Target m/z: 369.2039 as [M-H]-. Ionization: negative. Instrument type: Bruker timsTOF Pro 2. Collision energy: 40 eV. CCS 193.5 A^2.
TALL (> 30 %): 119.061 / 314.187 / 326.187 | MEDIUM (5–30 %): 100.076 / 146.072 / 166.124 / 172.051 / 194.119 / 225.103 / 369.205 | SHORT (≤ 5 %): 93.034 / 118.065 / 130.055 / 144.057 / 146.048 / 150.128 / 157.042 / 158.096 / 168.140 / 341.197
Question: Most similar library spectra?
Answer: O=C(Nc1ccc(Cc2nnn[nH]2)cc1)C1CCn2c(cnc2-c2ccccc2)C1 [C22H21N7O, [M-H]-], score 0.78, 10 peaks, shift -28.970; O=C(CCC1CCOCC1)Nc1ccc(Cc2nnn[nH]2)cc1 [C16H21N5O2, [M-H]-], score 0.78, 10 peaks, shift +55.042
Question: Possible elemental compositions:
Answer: C19H26N6O2 (-1.5 ppm), C10H28FN10O2P (-1.8 ppm), C14H29F3N6S (-4.0 ppm), C27H27F (+4.0 ppm), C16H29F3N2O4 (+8.7 ppm); 50 CHNOPSFCl formulas within 10 ppm
Question: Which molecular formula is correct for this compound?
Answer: C19H26N6O2
Question: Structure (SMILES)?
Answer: CC(C)(C)C(=O)N1CCC(C(=O)Nc2ccc(Cc3nnn[nH]3)cc2)CC1
